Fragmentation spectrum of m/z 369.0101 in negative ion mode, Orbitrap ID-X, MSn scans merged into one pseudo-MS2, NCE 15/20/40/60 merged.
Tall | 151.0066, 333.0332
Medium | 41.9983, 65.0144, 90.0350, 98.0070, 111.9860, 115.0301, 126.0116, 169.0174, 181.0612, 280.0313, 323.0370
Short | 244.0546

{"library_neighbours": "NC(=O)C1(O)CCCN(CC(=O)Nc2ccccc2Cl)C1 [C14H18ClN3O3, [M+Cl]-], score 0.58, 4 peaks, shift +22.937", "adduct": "[M+Cl]-", "formula": "C13H11ClN6OS", "precursor_ion": "C13H11Cl2N6OS-", "smiles": "Cc1ncc(CNC(=O)c2ccc(-n3cnnn3)cc2Cl)s1"}
